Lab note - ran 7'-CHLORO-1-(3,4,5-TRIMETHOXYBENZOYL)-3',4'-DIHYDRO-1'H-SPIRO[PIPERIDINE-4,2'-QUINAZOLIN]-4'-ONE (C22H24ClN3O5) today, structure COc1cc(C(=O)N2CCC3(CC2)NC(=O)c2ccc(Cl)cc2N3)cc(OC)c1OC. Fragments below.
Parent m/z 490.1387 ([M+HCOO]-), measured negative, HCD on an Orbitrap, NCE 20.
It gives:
masses = { 210.076, 221.048, 233.048, 444.132 };
heights = { 12, 12, 100, 91 };
annotation = ["C10H12NO4-", "C11H10ClN2O-", "C12H10ClN2O-", "C22H23ClN3O5-"]
